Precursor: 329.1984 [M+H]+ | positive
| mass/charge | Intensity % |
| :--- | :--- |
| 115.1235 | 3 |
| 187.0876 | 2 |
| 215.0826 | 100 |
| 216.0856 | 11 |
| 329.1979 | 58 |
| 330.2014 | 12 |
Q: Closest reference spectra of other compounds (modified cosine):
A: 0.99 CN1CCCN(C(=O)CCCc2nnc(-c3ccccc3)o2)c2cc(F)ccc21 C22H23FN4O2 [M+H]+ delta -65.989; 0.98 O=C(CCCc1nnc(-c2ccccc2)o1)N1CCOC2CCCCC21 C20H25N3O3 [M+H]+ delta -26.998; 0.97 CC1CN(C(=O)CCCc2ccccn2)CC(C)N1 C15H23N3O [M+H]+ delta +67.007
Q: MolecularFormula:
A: C18H24N4O2
Q: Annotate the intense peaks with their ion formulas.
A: 215.0826 C12H11N2O2+, 115.1235 C6H15N2+
Q: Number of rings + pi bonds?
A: 9
Q: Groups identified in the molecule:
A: amide; tertiary amine; benzene ring; piperazine
Q: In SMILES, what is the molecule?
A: CC1CN(C)CCN1C(=O)CCCc1nnc(-c2ccccc2)o1
Q: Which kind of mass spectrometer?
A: Bruker timsTOF Pro 2
Q: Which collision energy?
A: 20 eV
Q: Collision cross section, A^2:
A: 175.5
